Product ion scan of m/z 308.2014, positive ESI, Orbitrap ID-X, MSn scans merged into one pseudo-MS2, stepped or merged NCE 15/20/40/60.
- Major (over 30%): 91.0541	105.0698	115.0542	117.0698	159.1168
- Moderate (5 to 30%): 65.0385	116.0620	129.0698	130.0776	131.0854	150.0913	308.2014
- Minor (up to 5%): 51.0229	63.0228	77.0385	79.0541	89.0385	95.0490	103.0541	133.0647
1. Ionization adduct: [M+H]+
2. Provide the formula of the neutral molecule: C21H25NO
3. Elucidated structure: CC(NC(=O)CCc1ccccc1)c1ccc2c(c1)CCCC2
